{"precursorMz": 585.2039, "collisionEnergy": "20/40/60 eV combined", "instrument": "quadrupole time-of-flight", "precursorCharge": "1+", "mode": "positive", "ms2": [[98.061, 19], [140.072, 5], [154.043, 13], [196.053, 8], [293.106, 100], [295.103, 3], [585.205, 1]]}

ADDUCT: [2M+H]+
FORMULA: C15H17ClN2O2
PRECURSOR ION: C30H35Cl2N4O4+
SMILES: O=C1CCCC(CC(=O)N2CCc3ccc(Cl)cc32)N1
